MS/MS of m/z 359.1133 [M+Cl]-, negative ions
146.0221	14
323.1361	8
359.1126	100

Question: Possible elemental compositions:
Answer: C16H30Cl2S (-1.9 ppm), C17H19F3N2O (-3.2 ppm), C9H21ClF4N6 (-4.1 ppm); 20 CHNOPSFCl formulas within 5 ppm
Question: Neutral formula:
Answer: C17H19F3N2O
Question: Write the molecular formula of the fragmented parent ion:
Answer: C17H19ClF3N2O-
Question: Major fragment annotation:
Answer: 323.1361 C17H18F3N2O-; 146.0221 C6H3F3N-
Question: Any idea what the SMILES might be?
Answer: O=C(Nc1ccc(F)c(F)c1F)NC12CC3CC(CC(C3)C1)C2
Question: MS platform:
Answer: Orbitrap ID-X, MSn scans merged into one pseudo-MS2
Question: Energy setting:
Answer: merged NCE 15/20/40/60
